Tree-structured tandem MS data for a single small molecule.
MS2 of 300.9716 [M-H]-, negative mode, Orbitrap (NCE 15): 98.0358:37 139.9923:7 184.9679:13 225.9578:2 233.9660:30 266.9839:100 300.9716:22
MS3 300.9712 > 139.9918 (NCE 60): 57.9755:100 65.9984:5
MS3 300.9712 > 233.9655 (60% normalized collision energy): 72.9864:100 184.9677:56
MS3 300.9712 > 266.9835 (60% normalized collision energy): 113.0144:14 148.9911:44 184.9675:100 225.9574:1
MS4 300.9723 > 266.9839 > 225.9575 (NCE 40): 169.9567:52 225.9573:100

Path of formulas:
C10H7Cl2N4OS- -(C6H5Cl2N)-> C4H2N3OS-
C10H7Cl2N4OS- -(C3HNO)-> C7H6Cl2N3S-
C10H7Cl2N4OS- -(H2S)-> C10H5Cl2N4O- -(C2H3N)-> C8H2Cl2N3O-
Question: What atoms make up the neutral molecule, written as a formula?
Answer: C10H8Cl2N4OS
Question: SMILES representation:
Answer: O=C(CC#N)NNC(=S)Nc1ccc(Cl)c(Cl)c1
Question: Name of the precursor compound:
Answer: iKIX1
